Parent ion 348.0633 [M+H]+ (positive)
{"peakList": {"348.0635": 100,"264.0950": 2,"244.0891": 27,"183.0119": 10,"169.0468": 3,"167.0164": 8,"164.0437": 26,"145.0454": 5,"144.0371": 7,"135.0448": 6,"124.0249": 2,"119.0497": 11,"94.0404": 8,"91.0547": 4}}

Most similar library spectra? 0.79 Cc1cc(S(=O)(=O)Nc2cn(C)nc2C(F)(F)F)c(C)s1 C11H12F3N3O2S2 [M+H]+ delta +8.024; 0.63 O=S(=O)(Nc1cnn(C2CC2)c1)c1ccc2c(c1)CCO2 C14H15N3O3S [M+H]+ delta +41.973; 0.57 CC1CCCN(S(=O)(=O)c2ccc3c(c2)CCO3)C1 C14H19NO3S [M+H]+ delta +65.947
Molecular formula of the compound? C13H12F3N3O3S
Formula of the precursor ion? C13H13F3N3O3S+
Which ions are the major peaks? 183.0119 C8H7O3S+; 164.0437 C5H5F3N3+; 119.0497 C8H7O+
Candidate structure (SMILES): N(c1cn(C)nc1C(F)(F)F)S(=O)(=O)c1ccc2c(c1)CCO2
Name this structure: N-[1-methyl-3-(trifluoromethyl)-1H-pyrazol-4-yl]-2,3-dihydro-1-benzofuran-5-sulfonamide
Instrument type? Bruker timsTOF Pro 2
Which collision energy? 20/40/60 eV combined
Collision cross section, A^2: 176.9
